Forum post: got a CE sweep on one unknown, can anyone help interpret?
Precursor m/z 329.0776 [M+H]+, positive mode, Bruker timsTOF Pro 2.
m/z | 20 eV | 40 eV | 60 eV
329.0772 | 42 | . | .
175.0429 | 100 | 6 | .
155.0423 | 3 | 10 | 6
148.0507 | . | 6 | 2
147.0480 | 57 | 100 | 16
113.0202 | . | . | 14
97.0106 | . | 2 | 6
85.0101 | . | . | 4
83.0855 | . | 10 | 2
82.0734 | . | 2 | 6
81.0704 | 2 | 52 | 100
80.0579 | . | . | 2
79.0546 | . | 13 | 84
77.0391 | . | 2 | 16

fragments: 155.0423 C7H5F2N2+, 147.0480 C6H11O2S+, 113.0202 C6H3F2+, 81.0704 C6H9+, 77.0391 C6H5+
formula: C14H14F2N2O3S
smiles: O=S1(=O)CCCC(Cc2nc(-c3ccc(F)c(F)c3)no2)C1
